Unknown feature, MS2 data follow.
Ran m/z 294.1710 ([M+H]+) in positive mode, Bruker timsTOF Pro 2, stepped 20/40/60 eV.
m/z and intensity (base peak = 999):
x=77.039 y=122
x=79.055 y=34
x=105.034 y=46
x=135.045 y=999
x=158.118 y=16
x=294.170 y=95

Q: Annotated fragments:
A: 135.045 C8H7O2+; 105.034 C7H5O+; 77.039 C6H5+
Q: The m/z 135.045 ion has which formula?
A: C8H7O2+
Q: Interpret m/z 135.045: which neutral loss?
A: C8H17NO2
Q: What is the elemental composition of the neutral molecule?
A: C16H23NO4
Q: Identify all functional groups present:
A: alcohol; tertiary amine; benzene ring; piperidine
Q: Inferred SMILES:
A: OC(COCc1ccc2c(c1)OCO2)CN1CCCCC1
